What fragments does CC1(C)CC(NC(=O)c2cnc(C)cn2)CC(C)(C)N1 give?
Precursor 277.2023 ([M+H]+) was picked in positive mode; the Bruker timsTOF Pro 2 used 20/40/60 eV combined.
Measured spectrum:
# medium
81.071 [C6H9+] 121.040 [C6H5N2O+] 123.118 [C9H15+] 186.103 [C11H12N3+] 260.177 [C15H22N3O+]
# large
93.045 [C5H5N2+] 204.114 [C11H14N3O+] 277.203 [C15H25N4O+]
CCS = 167.2
